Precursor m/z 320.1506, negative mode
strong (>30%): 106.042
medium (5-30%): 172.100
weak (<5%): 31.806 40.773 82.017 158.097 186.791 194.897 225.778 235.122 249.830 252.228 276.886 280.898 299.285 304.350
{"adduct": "[M-H]-", "formula": "C17H23NO5", "groups": "carboxylic acid, amide, methoxy, benzene ring", "smiles": "c1cccc(CC(=O)N(CCC(=O)O)CC2CCCO2)c1OC", "instrument": "Bruker timsTOF Pro 2", "collision_energy": "60 eV", "ccs": "188.4"}
